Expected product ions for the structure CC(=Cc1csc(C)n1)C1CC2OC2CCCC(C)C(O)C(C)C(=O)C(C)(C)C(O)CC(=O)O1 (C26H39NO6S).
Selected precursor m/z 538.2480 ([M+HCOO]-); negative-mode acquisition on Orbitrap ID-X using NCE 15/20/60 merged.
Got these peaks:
{538.2460 = 22, 492.2404 = 100 C26H38NO6S-, 392.1517 = 52, 182.0636 = 2, 99.0810 = 5, 74.0066 = 2, 68.9977 = 56, 59.0133 = 2 C2H3O2-, 44.9977 = 26}
